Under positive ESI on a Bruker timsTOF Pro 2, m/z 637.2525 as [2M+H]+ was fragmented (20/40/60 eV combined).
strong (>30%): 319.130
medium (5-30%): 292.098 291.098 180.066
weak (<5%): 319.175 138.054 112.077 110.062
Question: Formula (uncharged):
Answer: C16H18N2O5
Question: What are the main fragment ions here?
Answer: 319.130 C16H19N2O5+; 291.098 C14H15N2O5+; 180.066 C9H10NO3+; 138.054 C7H8NO2+; 112.077 C6H10NO+
Question: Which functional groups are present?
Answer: carboxylic acid, amide, benzene ring
Question: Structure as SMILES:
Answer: Cc1cc(OCC(=O)O)ccc1NC(=O)Cc1c(C)noc1C
Question: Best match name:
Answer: 2-{4-[2-(3,5-dimethyl-1,2-oxazol-4-yl)acetamido]-3-methylphenoxy}acetic acid
